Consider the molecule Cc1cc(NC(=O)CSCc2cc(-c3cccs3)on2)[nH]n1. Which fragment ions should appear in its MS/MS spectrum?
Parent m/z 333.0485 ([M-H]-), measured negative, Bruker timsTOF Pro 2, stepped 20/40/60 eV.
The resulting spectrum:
{"peaks": {"96.057": [1000, "C4H6N3-"], "138.067": [599, "C6H8N3O-"], "150.002": [196, "C7H4NOS-"], "333.049": [115, "C14H13N4O2S2-"], "170.039": [107, "C6H8N3OS-"], "122.036": [94, "C5H4N3O-"], "169.032": 90, "210.005": [52, "C9H8NOS2-"], "175.063": 22, "235.985": [21, "C10H6NO2S2-"]}}
